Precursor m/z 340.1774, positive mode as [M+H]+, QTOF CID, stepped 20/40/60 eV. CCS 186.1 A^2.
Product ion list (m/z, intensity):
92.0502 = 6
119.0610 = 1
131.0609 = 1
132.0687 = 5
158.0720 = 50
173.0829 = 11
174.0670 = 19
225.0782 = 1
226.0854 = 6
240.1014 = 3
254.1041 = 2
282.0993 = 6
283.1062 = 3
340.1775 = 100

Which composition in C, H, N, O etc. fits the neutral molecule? C18H21N5O2
Propose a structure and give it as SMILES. Cc1ccc2ncc(-c3noc(C4(CC(C)C)CCNC4=O)n3)n2c1
What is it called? 3-(3-{6-methylimidazo[1,2-a]pyridin-3-yl}-1,2,4-oxadiazol-5-yl)-3-(2-methylpropyl)pyrrolidin-2-one
